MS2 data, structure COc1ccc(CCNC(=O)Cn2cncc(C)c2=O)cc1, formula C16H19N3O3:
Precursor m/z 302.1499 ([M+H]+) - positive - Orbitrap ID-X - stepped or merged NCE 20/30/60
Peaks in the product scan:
Abundant (> 30 %):
151.0501
Less abundant (5–30 %):
42.0337 111.0550 121.0646 123.0551 135.0803 302.1501
